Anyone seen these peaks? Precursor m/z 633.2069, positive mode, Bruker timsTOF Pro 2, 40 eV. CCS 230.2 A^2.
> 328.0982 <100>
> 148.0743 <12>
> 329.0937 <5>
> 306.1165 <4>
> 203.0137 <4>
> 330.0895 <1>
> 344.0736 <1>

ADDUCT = [2M+Na]+
NEUTRAL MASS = 305.1086
FORMULA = C16H19NO3S
FRAGMENTS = 328.0982 C16H19NNaO3S+, 148.0743 C7H11NNaO+
SMILES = CC(CN(C(=O)C1CSc2ccccc21)C1CC1)C(=O)O
